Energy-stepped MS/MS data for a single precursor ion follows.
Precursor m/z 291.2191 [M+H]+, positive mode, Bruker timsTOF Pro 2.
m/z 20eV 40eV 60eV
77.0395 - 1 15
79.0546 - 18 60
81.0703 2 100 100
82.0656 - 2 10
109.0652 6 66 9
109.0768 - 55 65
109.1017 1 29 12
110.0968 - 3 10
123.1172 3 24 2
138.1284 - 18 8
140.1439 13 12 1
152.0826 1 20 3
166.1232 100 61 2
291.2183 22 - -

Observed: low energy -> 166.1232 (C10H16NO+) base peak; high energy -> 81.0703 (C6H9+) base peak.
FRAGMENTS	166.1232 C10H16NO+, 152.0826 C7H10N3O+, 140.1439 C9H18N+, 138.1284 C9H16N+, 123.1172 C9H15+, 109.1017 C8H13+, 109.0768 C6H9N2+, 109.0652 C7H9O+
FORMULA	C16H26N4O
NAME	3-methyl-N-[2-(1-methyl-1H-pyrazol-4-yl)ethyl]-octahydro-1H-indole-1-carboxamide
SMILES	CC1CN(C(=O)NCCc2cnn(C)c2)C2CCCCC12
